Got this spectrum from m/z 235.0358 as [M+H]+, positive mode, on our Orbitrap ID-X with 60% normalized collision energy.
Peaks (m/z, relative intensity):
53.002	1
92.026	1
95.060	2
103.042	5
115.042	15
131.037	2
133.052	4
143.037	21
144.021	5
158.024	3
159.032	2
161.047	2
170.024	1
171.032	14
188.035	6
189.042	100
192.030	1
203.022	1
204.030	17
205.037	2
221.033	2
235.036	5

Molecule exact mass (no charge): 234.0277. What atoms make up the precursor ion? C10H7N2O5+. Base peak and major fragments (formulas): 189.042 C10H7NO3+; 143.037 C9H5NO+; 115.042 C8H5N+. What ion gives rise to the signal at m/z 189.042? C10H7NO3+. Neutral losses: NO2 (a nitro radical) to 189.042. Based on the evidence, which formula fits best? C10H6N2O5. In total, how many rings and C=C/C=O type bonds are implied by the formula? 9. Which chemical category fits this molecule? Organoheterocyclic compounds > Quinolines and derivatives > Quinoline carboxylic acids. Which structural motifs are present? carboxylic acid, nitro, benzene ring, pyridine. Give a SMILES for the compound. O=C(O)c1c[nH]c2c([N+](=O)[O-])cccc2c1=O.
